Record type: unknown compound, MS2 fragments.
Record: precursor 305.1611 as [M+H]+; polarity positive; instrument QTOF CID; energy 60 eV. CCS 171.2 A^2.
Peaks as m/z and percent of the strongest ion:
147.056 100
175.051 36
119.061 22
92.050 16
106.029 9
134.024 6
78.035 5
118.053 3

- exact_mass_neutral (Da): 304.1535
- Which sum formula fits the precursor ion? C15H21N4O3+
- Formula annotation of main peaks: 175.051 C9H7N2O2+; 147.056 C8H7N2O+; 119.061 C7H7N2+; 92.050 C6H6N+; 78.035 C5H4N+
- Peak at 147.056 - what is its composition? C8H7N2O+
- Lost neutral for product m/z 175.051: C6H14N2O
- Elemental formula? C15H20N4O3
- Number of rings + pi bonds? 8
- Groups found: amide, tertiary amine, morpholine, furan, pyrazole
- Report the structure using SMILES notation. CN1CCOC(CNC(=O)c2cn(C)nc2-c2ccoc2)C1
